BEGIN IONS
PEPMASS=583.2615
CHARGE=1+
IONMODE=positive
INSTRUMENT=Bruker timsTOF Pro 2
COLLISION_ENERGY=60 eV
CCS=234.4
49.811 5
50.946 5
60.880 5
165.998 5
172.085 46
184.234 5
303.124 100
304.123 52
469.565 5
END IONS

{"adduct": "[2M+Na]+", "formula": "C13H20N4OS", "smiles": "CCNC(=O)C(C)Sc1nnc(C2CC2)n1C1CC1"}
